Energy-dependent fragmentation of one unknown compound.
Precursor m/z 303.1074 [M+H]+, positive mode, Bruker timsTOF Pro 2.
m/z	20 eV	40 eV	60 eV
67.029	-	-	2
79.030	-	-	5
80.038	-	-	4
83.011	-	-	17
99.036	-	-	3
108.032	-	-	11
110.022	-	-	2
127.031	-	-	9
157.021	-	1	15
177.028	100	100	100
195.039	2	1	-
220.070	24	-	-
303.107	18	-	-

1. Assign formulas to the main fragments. 220.070 C8H9F3N3O+, 177.028 C6H4F3N2O+, 157.021 C6H3F2N2O+, 83.011 C2H2F3+
2. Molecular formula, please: C12H13F3N4O2
3. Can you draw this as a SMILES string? Cc1cc(CN(C)C(=O)c2ccn(CC(F)(F)F)n2)no1
